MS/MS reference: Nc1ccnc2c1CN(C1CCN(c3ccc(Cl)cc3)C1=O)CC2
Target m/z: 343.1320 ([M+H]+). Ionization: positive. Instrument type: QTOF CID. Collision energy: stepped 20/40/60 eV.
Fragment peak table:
343.1330 57
235.0639 2
135.0920 3
133.0764 9
132.0686 3
121.0766 100
106.0657 2
94.0655 25
Ion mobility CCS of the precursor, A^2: 185.1
